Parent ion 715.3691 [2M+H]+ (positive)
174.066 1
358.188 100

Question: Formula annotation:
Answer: C18H23N5O3
Question: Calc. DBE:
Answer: 10
Question: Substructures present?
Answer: amide, lactam, pyrazole, pyrimidine
Question: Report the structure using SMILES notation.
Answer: Cc1cc2ncc(C(=O)NC3CCC(=O)NC3C3CCCO3)c(C)n2n1
Question: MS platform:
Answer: Bruker timsTOF Pro 2
Question: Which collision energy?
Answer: 20 eV
Question: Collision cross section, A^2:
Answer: 261.1
